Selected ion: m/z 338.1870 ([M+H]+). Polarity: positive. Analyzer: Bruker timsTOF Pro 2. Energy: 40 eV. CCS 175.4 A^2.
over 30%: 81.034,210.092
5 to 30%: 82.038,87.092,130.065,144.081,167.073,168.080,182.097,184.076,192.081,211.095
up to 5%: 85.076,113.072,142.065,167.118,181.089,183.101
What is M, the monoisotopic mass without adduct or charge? 337.1790. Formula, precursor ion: C20H24N3O2+. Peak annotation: 210.092 C14H12NO+, 184.076 C12H10NO+, 144.081 C10H10N+, 130.065 C9H8N+, 87.092 C4H11N2+, 85.076 C4H9N2+, 81.034 C5H5O+. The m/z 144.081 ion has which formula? C10H10N+. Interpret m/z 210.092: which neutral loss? C6H12N2O. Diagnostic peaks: 130.065 = indolylmethyl (quinolinium). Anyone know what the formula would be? C20H23N3O2. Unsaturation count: 11. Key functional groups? amide; tertiary amine; benzene ring; indole; piperazine; furan. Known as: 1-{4-[(furan-2-yl)methyl]piperazin-1-yl}-3-(1H-indol-3-yl)propan-1-one. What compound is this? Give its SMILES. O=C(CCc1c[nH]c2ccccc12)N1CCN(Cc2ccco2)CC1.
